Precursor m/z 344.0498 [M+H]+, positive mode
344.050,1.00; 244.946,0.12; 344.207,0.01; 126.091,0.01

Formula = C14H18INO
Smiles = Cc1ccc(C(=O)N2CCC(C)CC2)cc1I
Instrument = Orbitrap ID-X
Collision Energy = NCE 20
